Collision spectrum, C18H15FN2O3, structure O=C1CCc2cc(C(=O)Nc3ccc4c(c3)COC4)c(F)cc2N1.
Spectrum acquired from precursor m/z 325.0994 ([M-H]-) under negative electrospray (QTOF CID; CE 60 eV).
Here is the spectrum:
134.041 51
136.057 20
142.030 21
144.045 21
149.029 27
162.037 100
163.044 56
164.052 87
Ion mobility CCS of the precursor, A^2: 183.2
